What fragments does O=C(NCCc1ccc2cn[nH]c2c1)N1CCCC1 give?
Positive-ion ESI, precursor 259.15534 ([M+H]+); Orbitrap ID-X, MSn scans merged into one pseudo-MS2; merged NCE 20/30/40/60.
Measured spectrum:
above 30% of base peak:
55.05409 [C4H7+]	56.01301 [C2H2NO+]	72.08040 [C4H10N+]	98.05970 [C5H8NO+]
5-30%:
91.05403 [C7H7+]	118.06485	145.07579 [C9H9N2+]	259.15535 [C14H19N4O+]
below 5%:
65.03849	70.06490 [C4H8N+]	117.05710	188.08175 [C10H10N3O+]
